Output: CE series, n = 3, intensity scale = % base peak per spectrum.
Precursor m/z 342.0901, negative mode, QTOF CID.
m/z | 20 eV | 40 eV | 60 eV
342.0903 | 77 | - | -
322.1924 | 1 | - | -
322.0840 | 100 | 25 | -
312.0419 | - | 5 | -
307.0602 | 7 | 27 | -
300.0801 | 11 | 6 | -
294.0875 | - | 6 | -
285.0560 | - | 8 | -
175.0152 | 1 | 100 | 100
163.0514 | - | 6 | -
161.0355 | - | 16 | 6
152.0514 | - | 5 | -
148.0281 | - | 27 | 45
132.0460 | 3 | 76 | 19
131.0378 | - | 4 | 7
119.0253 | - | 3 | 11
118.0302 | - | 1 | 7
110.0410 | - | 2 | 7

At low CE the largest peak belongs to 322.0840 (C17H12N3O4-); by high CE, 175.0152 (C8H3N2O3-) is largest.
Adduct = [M-H]-
Formula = C17H14FN3O4
Smiles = c1(NC(C)=O)cc(C(=O)Nc2ccc3c(c2)oc(=O)n3C)ccc1F
